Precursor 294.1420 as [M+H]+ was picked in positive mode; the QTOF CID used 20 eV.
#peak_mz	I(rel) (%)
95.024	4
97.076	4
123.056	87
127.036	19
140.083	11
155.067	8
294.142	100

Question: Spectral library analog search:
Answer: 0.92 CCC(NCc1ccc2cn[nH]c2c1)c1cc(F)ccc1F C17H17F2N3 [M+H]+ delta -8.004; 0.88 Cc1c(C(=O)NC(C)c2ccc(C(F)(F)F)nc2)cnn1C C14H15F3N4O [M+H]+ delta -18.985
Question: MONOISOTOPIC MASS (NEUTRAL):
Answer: 293.1340
Question: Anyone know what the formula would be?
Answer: C15H17F2N3O
Question: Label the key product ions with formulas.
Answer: 155.067 C9H9F2+; 140.083 C6H10N3O+; 127.036 C7H5F2+; 123.056 C6H7N2O+; 97.076 C5H9N2+
Question: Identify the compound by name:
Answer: N-[2-(3,4-difluorophenyl)propyl]-1-ethyl-1H-pyrazole-4-carboxamide
Question: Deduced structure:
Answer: CCn1cc(C(=O)NCC(C)c2ccc(F)c(F)c2)cn1
